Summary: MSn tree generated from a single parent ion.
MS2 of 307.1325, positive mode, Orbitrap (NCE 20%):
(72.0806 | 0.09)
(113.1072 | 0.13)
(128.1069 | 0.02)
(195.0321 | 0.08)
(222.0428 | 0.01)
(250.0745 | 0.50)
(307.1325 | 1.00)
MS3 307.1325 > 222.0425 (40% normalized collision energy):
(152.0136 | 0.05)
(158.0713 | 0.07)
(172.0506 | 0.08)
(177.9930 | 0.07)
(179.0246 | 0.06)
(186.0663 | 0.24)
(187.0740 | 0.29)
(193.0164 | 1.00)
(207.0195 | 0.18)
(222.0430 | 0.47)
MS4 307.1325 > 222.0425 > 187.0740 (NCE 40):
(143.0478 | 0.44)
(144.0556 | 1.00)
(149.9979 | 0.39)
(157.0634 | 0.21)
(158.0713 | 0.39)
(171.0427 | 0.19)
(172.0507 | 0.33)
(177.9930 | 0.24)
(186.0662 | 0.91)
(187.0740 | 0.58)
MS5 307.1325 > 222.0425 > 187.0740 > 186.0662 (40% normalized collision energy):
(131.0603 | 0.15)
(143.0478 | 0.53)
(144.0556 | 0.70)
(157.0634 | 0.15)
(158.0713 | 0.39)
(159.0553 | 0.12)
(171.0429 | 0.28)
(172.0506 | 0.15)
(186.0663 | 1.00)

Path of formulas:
C15H20ClN4O+ -(C5H11N)-> C10H9ClN3O+ -(Cl)-> C10H9N3O+ -(H)-> C10H8N3O+
Question: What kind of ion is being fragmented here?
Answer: [M+H]+
Question: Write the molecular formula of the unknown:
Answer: C15H19ClN4O
Question: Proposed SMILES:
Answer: COc1cc2ncnc(N3CCCN(C)CC3)c2cc1Cl
